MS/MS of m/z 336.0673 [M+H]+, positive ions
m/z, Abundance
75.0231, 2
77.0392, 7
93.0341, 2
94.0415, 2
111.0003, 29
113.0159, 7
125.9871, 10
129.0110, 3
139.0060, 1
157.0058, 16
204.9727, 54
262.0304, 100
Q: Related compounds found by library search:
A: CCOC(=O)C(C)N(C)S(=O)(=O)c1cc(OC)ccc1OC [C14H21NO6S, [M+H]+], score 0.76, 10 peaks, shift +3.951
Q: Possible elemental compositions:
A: C10H13N3O10 (-0.2 ppm), C10H12F2N5O4P (+1.6 ppm), C13H18ClNO5S (+1.8 ppm), C12H19ClN3O2PS (-7.1 ppm), C8H11F5N5O2P (+8.9 ppm); 92 CHNOPSFCl formulas within 10 ppm
Q: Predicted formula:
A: C13H18ClNO5S
Q: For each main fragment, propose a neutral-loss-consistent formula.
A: 262.0304 C10H13ClNO3S+; 204.9727 C7H6ClO3S+; 129.0110 C6H6ClO+; 113.0159 C6H6Cl+; 111.0003 C6H4Cl+; 77.0392 C6H5+
Q: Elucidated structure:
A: CCN(CC(C)C(=O)O)S(=O)(=O)c1ccc(Cl)cc1OC
Q: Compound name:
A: 3-(N-ethyl-4-chloro-2-methoxybenzenesulfonamido)-2-methylpropanoic acid
Q: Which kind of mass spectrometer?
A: Bruker timsTOF Pro 2
Q: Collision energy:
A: stepped 20/40/60 eV
Q: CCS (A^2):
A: 166.8
